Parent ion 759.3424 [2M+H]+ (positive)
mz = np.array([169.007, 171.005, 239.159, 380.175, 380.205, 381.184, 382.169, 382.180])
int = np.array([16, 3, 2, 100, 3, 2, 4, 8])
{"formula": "C19H26ClN3O3", "groups": "amide, methoxy, tertiary amine, benzene ring, piperidine, piperazine, aryl chloride", "smiles": "C(=O)(c1ccc(Cl)cc1OC)N1CCC(C(=O)N2CCN(C)CC2)CC1", "instrument": "Bruker timsTOF Pro 2", "collision_energy": "40 eV", "ccs": "285.1"}
